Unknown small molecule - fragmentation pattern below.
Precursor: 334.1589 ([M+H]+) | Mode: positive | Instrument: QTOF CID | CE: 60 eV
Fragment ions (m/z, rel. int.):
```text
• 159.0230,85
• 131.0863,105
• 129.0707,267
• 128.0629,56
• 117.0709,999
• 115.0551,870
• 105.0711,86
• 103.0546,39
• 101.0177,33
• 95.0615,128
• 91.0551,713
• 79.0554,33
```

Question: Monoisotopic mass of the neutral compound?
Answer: 333.1511
Question: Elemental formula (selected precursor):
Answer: C17H24N3O2S+
Question: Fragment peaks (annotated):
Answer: 131.0863 C10H11+, 129.0707 C10H9+, 128.0629 C10H8+, 117.0709 C9H9+, 115.0551 C9H7+, 105.0711 C8H9+, 95.0615 C5H7N2+, 91.0551 C7H7+
Question: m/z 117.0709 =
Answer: C9H9+
Question: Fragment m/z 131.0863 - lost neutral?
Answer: C7H13N3O2S
Question: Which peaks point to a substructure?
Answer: 91.0551 = benzyl/tropylium
Question: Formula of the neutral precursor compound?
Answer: C17H23N3O2S
Question: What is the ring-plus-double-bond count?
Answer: 8
Question: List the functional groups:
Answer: sulfonamide; benzene ring; pyrrolidine; imidazole
Question: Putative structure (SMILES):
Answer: Cc1nc(S(=O)(=O)N2CC(C)(C)CC2c2ccccc2)cn1C
Question: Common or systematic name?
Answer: 4-[(4,4-dimethyl-2-phenylpyrrolidin-1-yl)sulfonyl]-1,2-dimethyl-1H-imidazole
